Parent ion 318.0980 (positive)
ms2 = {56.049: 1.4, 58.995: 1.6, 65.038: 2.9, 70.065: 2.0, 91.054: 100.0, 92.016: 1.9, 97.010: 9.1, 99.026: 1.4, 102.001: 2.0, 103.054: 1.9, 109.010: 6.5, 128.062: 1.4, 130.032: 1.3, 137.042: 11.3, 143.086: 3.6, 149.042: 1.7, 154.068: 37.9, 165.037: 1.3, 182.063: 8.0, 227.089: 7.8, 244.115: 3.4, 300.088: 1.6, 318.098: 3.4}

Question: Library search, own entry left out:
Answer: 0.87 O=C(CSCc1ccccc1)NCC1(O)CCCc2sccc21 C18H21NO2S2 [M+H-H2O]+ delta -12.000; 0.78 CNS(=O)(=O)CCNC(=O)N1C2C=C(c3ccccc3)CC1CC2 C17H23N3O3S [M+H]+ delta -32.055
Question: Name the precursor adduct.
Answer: [M+H]+
Question: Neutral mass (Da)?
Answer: 317.0908
Question: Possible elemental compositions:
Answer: C17H19NOS2 (-0.3 ppm), C12H11F4N5O (+2.4 ppm), C12H19F4NS2 (+3.8 ppm); 26 CHNOPSFCl formulas within 5 ppm
Question: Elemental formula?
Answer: C17H19NOS2
Question: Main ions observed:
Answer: 154.068 C8H12NS+, 137.042 C8H9S+, 91.054 C7H7+
Question: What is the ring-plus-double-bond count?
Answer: 9
Question: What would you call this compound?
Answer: 2-(benzylsulfanyl)-N-{[1-(thiophen-3-yl)cyclopropyl]methyl}acetamide
Question: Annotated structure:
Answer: O=C(CSCc1ccccc1)NCC1(c2ccsc2)CC1
Question: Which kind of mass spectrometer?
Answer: Orbitrap ID-X
Question: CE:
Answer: stepped or merged NCE 20/30/60
